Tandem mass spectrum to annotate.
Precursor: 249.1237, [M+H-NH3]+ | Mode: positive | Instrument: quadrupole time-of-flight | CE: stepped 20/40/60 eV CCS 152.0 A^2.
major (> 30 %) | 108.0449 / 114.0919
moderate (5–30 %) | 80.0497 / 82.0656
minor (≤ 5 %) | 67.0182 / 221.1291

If [M+H-NH3]+ is correct, the neutral compound is 249.1237 + 16.0193 = 265.1430 Da.
Mass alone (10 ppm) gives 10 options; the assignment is C13H19N3O3, error +1.2 ppm, RDBE 6.
Formulas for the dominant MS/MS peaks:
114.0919 C6H12NO+, loss of C7H5NO2
108.0449 C6H6NO+, loss of C7H11NO2
82.0656 C5H8N+, loss of C8H9NO3
80.0497 C5H6N+, loss of C8H11NO3
The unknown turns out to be 2-(methoxymethyl)-1-(2-methyl-1H-pyrrole-3-carbonyl)pyrrolidine-2-carboxamide; its formula is C13H19N3O3 and its SMILES is COCC1(C(N)=O)CCCN1C(=O)c1cc[nH]c1C.
